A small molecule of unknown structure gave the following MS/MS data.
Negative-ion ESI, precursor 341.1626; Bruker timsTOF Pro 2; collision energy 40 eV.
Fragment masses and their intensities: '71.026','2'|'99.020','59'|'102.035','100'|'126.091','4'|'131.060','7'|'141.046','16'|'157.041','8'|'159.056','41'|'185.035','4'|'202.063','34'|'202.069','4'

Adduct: [M-H]-
Formula: C18H22N4O3
Smiles: N#Cc1ccc(C(=O)NCC(=O)NCCC(=O)N2CCCCC2)cc1
